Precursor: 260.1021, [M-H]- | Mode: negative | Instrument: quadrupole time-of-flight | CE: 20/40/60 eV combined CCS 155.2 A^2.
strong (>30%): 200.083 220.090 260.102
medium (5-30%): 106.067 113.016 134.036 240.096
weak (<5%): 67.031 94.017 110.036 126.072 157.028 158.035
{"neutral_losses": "FH (hydrogen fluoride) to 240.096", "formula": "C11H14F3N3O", "smiles": "O=C(c1cnc[nH]1)N1CCCC(CC(F)(F)F)C1"}
